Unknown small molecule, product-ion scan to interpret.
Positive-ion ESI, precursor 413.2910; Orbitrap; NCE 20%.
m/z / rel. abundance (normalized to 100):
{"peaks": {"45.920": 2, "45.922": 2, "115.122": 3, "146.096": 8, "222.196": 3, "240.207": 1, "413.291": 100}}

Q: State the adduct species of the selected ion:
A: [M+H]+
Q: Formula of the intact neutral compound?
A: C24H36N4O2
Q: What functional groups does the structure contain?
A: amide; tertiary amine; pyridine; piperidine; piperazine
Q: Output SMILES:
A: CCN1CCN(C(=O)CC2CCN(C(=O)C3(c4cccnc4)CCCC3)CC2)CC1
